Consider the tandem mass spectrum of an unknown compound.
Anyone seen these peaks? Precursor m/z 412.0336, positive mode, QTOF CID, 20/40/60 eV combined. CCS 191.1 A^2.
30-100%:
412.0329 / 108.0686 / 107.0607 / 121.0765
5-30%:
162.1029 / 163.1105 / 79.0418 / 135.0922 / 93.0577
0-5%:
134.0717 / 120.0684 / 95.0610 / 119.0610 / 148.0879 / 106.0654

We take [M+H]+, so the intact neutral weighs 412.0336 - 1.0073 = 411.0263 Da.
Allowing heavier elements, C16H18BrN3O3S fits at +2.7 ppm (RDBE 9).
Diagnostic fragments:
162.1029 C9H12N3+, loss of C7H7BrO3S
135.0922 C8H11N2+, loss of C8H8BrNO3S
134.0717 C7H8N3+, loss of C9H11BrO3S
121.0765 C7H9N2+, loss of C9H10BrNO3S
108.0686 C6H8N2+, loss of C10H11BrNO3S
107.0607 C6H7N2+, loss of C10H12BrNO3S
79.0418 C5H5N+, loss of C11H14BrN2O3S
Likely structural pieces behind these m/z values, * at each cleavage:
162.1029 *N1CCN(c2ccncc2)CC1
79.0418 *c1ccncc1
Pretty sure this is COc1ccc(S(=O)(=O)N2CCN(c3ccncc3)CC2)cc1Br - formula checks out as C16H18BrN3O3S.
